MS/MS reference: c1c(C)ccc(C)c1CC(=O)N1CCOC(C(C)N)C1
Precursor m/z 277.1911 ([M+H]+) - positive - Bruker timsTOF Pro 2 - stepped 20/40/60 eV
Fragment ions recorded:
Big peaks [above 30% of base peak]: 119.086	277.192	114.092 | Mid-size peaks [5-30%]: 91.054	202.123	131.119	260.165	190.123	117.070	103.055	77.039	104.062 | Small peaks [below 5%]: 208.134	70.065	115.054	93.070	79.054
Collision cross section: 162.4
